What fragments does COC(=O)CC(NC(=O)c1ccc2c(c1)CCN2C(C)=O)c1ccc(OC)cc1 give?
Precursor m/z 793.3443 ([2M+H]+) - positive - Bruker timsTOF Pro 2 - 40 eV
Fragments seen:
over 30% | 193.0867 205.0988
5 to 30% | 151.0765 397.1771
